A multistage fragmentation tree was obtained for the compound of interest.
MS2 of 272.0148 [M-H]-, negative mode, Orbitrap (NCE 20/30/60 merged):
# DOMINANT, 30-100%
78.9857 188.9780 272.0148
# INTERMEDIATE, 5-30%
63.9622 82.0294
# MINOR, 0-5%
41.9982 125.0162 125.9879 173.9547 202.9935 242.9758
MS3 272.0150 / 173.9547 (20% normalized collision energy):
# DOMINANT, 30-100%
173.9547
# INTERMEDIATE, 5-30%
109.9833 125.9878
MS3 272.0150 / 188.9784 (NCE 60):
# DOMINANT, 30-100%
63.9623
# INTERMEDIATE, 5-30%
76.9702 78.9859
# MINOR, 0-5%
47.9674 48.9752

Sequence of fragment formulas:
C11H11ClNO3S-, minus C5H8NO gives C6H3ClO2S-
C11H11ClNO3S-, minus C4H5NO gives C7H6ClO2S-
{"formula": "C11H12ClNO3S", "name": "4-chloro-N-cyclopropyl-3-methanesulfonylbenzamide", "smiles": "Clc1ccc(C(=O)NC2CC2)cc1S(C)(=O)=O"}
